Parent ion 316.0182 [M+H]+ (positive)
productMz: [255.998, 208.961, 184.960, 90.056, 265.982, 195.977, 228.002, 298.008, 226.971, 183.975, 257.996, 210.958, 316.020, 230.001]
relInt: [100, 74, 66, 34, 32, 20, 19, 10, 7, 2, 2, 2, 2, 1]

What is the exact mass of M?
315.0106
State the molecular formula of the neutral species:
C12H14BrNO4
Which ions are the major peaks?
265.982 C11H9BrNO2+; 255.998 C10H11BrNO2+; 208.961 C9H6BrO+; 195.977 C8H7BrN+; 90.056 C3H8NO2+
Candidate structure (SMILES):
COCC(=O)NC(CC(=O)O)c1cccc(Br)c1
Instrument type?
Bruker timsTOF Pro 2
Energy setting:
20 eV
CCS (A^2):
162.8
